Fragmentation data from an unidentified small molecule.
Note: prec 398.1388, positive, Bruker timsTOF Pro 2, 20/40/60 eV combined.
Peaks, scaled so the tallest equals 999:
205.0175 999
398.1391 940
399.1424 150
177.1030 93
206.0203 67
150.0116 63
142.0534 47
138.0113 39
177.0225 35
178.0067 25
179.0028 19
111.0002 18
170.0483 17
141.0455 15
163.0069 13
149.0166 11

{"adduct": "[M+H]+", "formula": "C20H20ClN5O2", "smiles": "O=C(NCc1cccc(N2CCOCC2)n1)c1cnn(-c2ccccc2Cl)c1"}
